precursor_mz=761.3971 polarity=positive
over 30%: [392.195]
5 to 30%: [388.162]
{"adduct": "[2M+Na]+", "neutral_mass": "369.2052", "formula": "C21H27N3O3", "fragments": "392.195 C21H27N3NaO3+", "instrument": "Bruker timsTOF Pro 2", "collision_energy": "20/40/60 eV combined", "ccs": "267.3"}
